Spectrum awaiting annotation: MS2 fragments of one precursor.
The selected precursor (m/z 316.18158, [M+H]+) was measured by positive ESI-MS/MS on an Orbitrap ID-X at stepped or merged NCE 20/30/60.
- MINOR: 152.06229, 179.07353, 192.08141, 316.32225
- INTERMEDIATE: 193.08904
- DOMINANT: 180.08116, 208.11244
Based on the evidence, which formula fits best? C21H21N3. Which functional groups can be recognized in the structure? secondary amine; benzene ring; pyridine; indole. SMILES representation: CCn1c2ccccc2c2cc(CNCc3ccccn3)ccc21. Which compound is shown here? cmp-5.
